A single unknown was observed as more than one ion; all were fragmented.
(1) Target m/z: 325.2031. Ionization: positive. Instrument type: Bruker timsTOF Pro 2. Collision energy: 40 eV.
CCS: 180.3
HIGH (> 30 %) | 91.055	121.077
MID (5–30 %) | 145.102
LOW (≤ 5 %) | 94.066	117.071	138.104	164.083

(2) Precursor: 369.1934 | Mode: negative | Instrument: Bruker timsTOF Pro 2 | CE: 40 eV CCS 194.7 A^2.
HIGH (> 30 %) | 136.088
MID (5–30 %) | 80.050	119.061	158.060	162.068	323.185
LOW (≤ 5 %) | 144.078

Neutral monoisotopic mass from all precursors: 324.1958 from 325.2031 as [M+H]+, 324.1952 from 369.1934 as [M+HCOO]-.
Formula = C19H24N4O
Fragments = from the [M+HCOO]- precursor, 323.185 C19H23N4O-; 162.068 C8H8N3O-; 158.060 C10H8NO-; 136.088 C7H10N3-; 119.061 C7H7N2-
Smiles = c1cccc(C(NC(=O)NC2CCc3[nH]ncc3C2)C2CCC2)c1
